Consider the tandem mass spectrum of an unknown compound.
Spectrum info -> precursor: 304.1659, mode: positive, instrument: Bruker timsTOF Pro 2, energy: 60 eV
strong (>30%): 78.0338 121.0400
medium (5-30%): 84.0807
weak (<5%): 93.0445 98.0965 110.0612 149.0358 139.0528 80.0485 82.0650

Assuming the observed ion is [M+H]+, M is 304.1659 - 1.0073 = 303.1586 Da.
20 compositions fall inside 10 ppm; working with C16H21N3O3 (+1.1 ppm; RDBE 8).
Assign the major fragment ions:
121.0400 C6H5N2O+, loss of C10H17NO2
98.0965 C6H12N+, loss of C10H10N2O3
93.0445 C5H5N2+, loss of C11H17NO3
84.0807 C5H10N+, loss of C11H12N2O3; tetrahydropyridinium (piperidine type)
78.0338 C5H4N+, loss of C11H18N2O3
Here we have 6-[3-(cyclopropylmethoxy)piperidine-1-carbonyl]pyridine-3-carboxamide, C16H21N3O3, whose SMILES is C1(OCC2CC2)CCCN(C(=O)c2ccc(C(N)=O)cn2)C1.
